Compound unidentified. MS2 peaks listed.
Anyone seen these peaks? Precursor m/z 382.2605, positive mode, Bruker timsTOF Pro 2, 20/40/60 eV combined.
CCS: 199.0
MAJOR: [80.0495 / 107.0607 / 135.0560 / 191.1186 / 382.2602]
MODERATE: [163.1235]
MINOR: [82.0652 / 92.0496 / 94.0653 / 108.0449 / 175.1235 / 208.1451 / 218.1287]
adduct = [M+H]+
fragments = 191.1186 C11H15N2O+; 163.1235 C10H15N2+; 135.0560 C7H7N2O+; 107.0607 C6H7N2+; 80.0495 C5H6N+
formula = C22H31N5O
groups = amide; tertiary amine; pyridine; piperidine; pyrazole
smiles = O=C(NC1CCN(Cc2cccnc2)CC1)c1cnn(C(C)CC)c1C1CC1
